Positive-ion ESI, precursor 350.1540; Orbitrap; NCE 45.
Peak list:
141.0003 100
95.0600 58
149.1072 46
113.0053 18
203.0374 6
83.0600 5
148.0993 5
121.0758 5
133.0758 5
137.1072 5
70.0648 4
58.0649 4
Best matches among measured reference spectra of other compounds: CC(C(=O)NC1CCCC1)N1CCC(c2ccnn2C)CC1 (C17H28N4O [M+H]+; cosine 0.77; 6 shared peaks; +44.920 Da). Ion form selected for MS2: [M+H]+. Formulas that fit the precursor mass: C13H26ClF2NO5 (-0.1 ppm), C17H23N3O3S (+2.0 ppm), C20H19F4N (+3.9 ppm); 29 CHNOPSFCl formulas within 5 ppm. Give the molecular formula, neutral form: C17H23N3O3S. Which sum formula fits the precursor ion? C17H24N3O3S+. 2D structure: CCOc1ccccc1S(=O)(=O)N1CCCC(c2cnn(C)c2)C1.
